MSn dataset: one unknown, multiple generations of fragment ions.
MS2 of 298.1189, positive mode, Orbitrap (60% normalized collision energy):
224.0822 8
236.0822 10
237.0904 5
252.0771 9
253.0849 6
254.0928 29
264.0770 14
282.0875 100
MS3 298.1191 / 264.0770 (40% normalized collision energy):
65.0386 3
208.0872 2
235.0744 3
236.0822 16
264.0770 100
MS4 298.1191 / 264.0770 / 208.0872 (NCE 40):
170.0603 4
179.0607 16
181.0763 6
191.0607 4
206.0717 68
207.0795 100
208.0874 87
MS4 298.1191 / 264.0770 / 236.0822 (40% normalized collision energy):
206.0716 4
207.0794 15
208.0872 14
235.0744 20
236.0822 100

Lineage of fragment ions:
C16H16N3O3+, minus CH6O gives C15H10N3O2+, minus C2O2 gives C13H10N3+
C16H16N3O3+, minus CH6O gives C15H10N3O2+, minus CO gives C14H10N3O+
ADDUCT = [M+H]+
FORMULA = C16H15N3O3
NAME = whi-p180
SMILES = COc1cc2ncnc(Nc3cccc(O)c3)c2cc1OC
